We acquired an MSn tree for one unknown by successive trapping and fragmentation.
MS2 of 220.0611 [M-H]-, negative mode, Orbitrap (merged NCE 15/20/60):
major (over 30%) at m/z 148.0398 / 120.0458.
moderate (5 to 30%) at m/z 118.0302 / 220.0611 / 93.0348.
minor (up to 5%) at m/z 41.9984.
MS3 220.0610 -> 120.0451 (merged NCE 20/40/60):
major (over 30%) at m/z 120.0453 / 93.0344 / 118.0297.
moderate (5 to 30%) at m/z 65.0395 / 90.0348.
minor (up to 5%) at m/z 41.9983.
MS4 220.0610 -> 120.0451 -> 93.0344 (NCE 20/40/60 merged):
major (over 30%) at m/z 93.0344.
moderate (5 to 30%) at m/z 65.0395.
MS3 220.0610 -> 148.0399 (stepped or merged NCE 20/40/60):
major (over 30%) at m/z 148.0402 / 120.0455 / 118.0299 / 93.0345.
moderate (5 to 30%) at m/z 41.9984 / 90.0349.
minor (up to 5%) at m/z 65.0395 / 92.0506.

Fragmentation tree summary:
C11H10NO4- -(C4H4O3)-> C7H6NO- -(CHN)-> C6H5O-
C11H10NO4- -(C3H4O2)-> C8H6NO2-
Formula: C11H11NO4
Smiles: O=C(O)CCN1C(=O)COc2ccccc21
